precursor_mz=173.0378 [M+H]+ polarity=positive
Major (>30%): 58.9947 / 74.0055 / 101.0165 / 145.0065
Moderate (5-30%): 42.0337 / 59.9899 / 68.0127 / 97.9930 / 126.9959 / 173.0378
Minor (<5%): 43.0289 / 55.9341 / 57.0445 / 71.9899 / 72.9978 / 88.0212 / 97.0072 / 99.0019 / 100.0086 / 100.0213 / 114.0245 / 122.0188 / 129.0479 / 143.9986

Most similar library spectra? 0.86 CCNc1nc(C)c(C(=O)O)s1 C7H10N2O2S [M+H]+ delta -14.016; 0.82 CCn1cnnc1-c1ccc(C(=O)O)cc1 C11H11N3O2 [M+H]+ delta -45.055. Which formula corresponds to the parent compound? C6H8N2O2S. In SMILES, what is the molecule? CCNc1ncc(C(=O)O)s1. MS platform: Orbitrap ID-X. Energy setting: 45% (normalized).
